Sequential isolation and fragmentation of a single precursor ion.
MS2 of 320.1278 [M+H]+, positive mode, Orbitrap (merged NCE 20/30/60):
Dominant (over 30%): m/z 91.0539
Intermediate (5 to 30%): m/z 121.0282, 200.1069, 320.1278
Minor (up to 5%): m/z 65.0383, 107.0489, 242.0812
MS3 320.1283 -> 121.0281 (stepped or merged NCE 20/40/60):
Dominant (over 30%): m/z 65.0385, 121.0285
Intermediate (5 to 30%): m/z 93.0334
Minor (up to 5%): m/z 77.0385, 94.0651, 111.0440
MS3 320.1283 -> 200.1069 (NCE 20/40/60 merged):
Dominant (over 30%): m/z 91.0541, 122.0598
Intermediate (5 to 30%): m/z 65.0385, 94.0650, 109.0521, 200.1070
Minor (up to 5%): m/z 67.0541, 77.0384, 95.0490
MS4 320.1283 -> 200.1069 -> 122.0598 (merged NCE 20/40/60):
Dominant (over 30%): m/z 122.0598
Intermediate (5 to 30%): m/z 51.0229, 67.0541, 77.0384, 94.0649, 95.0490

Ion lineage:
C20H18NO3+ -(C13H13NO)-> C7H5O2+
C20H18NO3+ -(C7H4O2)-> C13H14NO+ -(C6H6)-> C7H8NO+
1. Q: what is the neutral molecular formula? C20H17NO3
2. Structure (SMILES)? c1ccc(COc2ccccc2C(=O)Nc2ccc(O)cc2)cc1
